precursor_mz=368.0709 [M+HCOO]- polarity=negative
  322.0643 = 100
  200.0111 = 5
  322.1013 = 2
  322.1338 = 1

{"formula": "C16H15ClFNO3", "fragments": "322.0643 C16H14ClFNO3-, 200.0111 C8H7ClNO3-", "neutral_losses": "CH2O2 (formic acid from the adduct) to 322.0643", "smiles": "O=C(NCc1ccc(Cl)c(O)c1)OCCc1ccc(F)cc1", "name": "4-FLUOROPHENETHYL 4-CHLORO-3-HYDROXYBENZYLCARBAMATE", "instrument": "Orbitrap ID-X", "collision_energy": "NCE 15%"}
